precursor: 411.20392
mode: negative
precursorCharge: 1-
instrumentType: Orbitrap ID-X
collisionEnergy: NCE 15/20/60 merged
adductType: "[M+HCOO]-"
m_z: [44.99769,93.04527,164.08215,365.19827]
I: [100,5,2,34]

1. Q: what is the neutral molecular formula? C21H26N4O2
2. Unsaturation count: 11
3. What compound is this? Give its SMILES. CCNC(=O)c1ccc(NCc2cccc(C(=O)N3CCCCC3)c2)nc1
